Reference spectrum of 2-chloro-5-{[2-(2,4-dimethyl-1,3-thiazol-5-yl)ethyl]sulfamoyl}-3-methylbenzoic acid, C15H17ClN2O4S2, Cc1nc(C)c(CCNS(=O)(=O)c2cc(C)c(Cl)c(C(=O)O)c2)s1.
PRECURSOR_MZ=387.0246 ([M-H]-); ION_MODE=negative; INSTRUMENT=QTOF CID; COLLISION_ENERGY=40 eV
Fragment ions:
1) [85.0114, 3%]
2) [111.0146, 7%] C5H5NS-
3) [125.0163, 7%] C7H6Cl-
4) [126.0384, 10%] C6H8NS-
5) [140.0273, 9%]
6) [153.0015, 3%] C7H5O2S-
7) [168.0133, 4%] C7H6NO2S-
8) [188.9782, 39%] C7H6ClO2S-
9) [203.9895, 100%] C7H7ClNO2S-
10) [307.0577, 8%] C14H15N2O2S2-
11) [343.0334, 5%] C14H16ClN2O2S2-
